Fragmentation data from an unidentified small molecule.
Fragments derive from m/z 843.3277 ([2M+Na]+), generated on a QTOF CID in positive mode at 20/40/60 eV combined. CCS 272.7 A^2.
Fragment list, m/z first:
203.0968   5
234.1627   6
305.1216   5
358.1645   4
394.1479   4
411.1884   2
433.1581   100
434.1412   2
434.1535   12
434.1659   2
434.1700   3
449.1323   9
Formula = C20H22N6O4
Smiles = CC1(c2cccc(C(=O)NCC3CCn4ncc(C(N)=O)c4C3)c2)NC(=O)NC1=O
